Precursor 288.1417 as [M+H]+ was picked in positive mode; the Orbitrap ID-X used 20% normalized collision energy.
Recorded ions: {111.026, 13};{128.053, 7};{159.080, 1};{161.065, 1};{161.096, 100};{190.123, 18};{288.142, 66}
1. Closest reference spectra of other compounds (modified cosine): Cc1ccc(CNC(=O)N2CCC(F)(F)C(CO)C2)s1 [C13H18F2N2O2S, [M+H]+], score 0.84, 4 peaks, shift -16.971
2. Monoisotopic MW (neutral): 287.1344
3. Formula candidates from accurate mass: C17H21NOS (+0.1 ppm), C9H23ClFN5S (-0.9 ppm), C7H19F2N7OS (+1.5 ppm), C12H21F4NS (+4.7 ppm), C12H16F3N5 (-4.7 ppm); 10 CHNOPSFCl formulas within 5 ppm
4. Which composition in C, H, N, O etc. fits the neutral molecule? C17H21NOS
5. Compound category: Benzenoids / Tetralins
6. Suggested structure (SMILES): COc1cccc2c1CCC(NCCc1cccs1)C2
